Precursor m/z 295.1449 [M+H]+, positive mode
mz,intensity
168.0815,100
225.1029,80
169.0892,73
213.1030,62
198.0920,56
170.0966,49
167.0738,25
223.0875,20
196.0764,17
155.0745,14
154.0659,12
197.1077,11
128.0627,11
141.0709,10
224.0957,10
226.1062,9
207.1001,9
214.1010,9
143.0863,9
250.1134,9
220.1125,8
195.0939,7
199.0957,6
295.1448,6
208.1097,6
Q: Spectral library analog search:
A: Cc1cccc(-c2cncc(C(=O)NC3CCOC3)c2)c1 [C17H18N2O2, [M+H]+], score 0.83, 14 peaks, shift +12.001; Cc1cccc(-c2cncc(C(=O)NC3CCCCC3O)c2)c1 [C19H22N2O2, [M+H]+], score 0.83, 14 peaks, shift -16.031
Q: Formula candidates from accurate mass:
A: C12H24Cl2N4 (-0.6 ppm), C18H18N2O2 (+2.7 ppm), C13H18F4N2O (+7.1 ppm); 24 CHNOPSFCl formulas within 10 ppm
Q: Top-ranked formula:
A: C18H18N2O2
Q: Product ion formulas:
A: 225.1029 C14H13N2O+, 223.0875 C14H11N2O+, 213.1030 C13H13N2O+, 198.0920 C13H12NO+, 170.0966 C12H12N+, 169.0892 C12H11N+, 168.0815 C12H10N+, 167.0738 C12H9N+
Q: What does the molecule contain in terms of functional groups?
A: amide; benzene ring; pyridine
Q: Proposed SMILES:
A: O1CC2C(C1)C2NC(=O)c1cncc(-c2cccc(C)c2)c1
Q: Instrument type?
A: Bruker timsTOF Pro 2
Q: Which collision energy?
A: 40 eV
Q: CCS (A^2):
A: 182.5
